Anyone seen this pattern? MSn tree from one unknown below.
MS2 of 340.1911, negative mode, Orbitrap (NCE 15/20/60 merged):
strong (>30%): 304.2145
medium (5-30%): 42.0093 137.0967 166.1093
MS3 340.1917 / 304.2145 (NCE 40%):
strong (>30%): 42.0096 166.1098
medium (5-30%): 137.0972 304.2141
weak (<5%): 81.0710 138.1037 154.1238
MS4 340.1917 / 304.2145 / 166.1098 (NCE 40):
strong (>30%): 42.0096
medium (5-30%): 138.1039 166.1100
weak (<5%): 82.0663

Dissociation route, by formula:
C16H27ClN5O-, minus ClH gives C16H26N5O-, minus C9H14O gives C7H12N5-
Which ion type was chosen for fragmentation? [M+Cl]-. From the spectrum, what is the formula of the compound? C16H27N5O. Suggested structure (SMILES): C1CCC(Cc2nn[nH]n2)CN1C(=O)CC1CCCCC1C.
